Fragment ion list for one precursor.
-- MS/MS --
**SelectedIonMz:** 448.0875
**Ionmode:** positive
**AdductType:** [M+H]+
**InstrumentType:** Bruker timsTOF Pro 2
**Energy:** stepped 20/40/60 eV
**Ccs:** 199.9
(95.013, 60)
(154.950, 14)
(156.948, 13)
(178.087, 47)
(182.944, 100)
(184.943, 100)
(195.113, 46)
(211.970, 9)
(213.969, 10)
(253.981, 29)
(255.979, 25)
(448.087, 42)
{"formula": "C20H22BrN3O4", "smiles": "O=C(CCNC(=O)c1ccc(Br)cc1)NC1CCN(C(=O)c2ccoc2)CC1"}
